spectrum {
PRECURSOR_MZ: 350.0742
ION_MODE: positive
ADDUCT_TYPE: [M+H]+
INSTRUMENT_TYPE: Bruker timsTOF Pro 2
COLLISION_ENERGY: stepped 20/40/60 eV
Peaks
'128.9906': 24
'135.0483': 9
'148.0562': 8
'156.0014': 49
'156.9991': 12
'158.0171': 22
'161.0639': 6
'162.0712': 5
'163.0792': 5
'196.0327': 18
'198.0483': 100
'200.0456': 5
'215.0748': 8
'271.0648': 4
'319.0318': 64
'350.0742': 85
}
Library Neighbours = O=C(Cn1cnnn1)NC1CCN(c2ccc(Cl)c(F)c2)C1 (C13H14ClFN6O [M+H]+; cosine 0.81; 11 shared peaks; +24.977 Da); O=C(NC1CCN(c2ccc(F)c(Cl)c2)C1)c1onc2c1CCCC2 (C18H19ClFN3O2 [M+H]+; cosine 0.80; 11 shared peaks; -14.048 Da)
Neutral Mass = 349.0663
Formula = C13H17ClFN3O3S
Fragments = 319.0318 C12H13ClFN2O3S+, 198.0483 C10H10ClFN+, 156.0014 C7H4ClFN+
Name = N-[1-(3-chloro-4-fluorophenyl)pyrrolidin-3-yl]-2-(methylsulfamoyl)acetamide
Smiles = CNS(=O)(=O)CC(=O)NC1CCN(c2ccc(F)c(Cl)c2)C1
